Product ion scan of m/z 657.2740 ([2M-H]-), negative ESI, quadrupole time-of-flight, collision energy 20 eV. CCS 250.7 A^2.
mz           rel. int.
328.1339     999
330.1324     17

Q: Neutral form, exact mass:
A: 329.1409
Q: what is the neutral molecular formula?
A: C14H23N3O4S
Q: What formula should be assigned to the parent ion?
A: C28H45N6O8S2-
Q: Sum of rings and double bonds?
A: 5
